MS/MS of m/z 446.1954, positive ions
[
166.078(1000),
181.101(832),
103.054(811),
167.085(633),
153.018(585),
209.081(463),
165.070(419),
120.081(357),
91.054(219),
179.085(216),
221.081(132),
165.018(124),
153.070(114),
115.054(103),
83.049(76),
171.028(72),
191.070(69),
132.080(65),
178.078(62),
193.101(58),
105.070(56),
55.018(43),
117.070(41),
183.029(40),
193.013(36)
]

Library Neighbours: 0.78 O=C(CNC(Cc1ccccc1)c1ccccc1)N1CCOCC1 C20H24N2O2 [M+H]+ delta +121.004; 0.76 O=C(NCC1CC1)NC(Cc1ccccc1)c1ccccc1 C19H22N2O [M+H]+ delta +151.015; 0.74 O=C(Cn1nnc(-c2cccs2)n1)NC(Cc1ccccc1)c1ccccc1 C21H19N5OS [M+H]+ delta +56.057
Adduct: [M+H]+
Formula: C27H27NO5
Diagnostic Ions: 91.054 = benzyl/tropylium
Groups: amide; ketone; phenol; benzene ring
Smiles: CC1(C)CC(=O)c2c(O)cc(OCC(=O)NCC(c3ccccc3)c3ccccc3)cc2O1
Instrument: Orbitrap ID-X
Collision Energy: NCE 60
